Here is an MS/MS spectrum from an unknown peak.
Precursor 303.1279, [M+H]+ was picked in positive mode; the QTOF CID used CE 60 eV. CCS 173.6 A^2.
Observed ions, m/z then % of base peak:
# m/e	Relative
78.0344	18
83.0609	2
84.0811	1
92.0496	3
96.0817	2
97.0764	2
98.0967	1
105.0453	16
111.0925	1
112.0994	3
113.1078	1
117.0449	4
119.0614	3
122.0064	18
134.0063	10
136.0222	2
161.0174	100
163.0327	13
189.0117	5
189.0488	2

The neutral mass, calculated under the [M+H]+ assumption, is 303.1279 - 1.0073 = 302.1206 Da.
Formula: C15H18N4OS, +1.6 ppm, RDBE 9 (one of 40 candidates at 10 ppm).
Peak-by-peak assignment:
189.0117 C9H5N2OS+, loss of C6H14N2
163.0327 C8H7N2S+, loss of C7H12N2O
161.0174 C8H5N2S+, loss of C7H14N2O
105.0453 C6H5N2+, loss of C9H14N2OS
78.0344 C5H4N+, loss of C10H15N3OS
Structural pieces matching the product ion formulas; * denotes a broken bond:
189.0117 *C(=O)c1cnc(-c2ccccn2)s1
163.0327 *c1cnc(-c2ccccn2)s1
161.0174 *c1cnc(-c2ccccn2)s1
78.0344 *c1ccccn1
Structure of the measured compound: 3,5-dimethyl-1-[2-(pyridin-2-yl)-1,3-thiazole-5-carbonyl]piperazine, C15H18N4OS, CC1CN(C(=O)c2cnc(-c3ccccn3)s2)CC(C)N1.
